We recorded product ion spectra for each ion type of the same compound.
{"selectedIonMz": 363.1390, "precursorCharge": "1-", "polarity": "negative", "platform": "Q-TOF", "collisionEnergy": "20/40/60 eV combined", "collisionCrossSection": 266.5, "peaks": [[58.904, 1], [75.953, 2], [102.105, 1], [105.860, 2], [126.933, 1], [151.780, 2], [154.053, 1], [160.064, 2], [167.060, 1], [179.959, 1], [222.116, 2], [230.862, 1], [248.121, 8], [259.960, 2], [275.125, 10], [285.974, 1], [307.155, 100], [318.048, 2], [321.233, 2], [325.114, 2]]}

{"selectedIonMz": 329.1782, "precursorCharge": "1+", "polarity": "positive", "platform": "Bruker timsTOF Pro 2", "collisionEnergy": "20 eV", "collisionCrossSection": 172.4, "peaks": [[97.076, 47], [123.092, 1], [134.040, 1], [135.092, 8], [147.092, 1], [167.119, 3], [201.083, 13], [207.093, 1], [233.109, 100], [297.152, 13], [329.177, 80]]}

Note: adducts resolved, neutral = 328.1696 from 363.1390 as [M+Cl]-; 328.1709 from 329.1782 as [M+H]+.
1. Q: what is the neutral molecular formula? C18H21FN4O
2. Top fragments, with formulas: from the [M+H]+ precursor, 297.152 C17H18FN4+; 233.109 C13H14FN2O+; 201.083 C12H10FN2+; 167.119 C9H15N2O+; 97.076 C5H9N2+
3. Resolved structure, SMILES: COC1CC(c2nc(C)c(C)[nH]2)N(Cc2cccc(C#N)c2F)C1
